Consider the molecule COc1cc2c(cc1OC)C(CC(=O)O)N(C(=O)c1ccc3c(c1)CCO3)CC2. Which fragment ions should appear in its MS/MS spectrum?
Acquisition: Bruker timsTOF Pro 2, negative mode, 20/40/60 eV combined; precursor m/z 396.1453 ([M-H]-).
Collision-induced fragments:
Tall [30-100%]: 147.045, 162.069, 352.155, 396.145
Medium [5-30%]: 146.038, 177.092
Short [0-5%]: 119.050
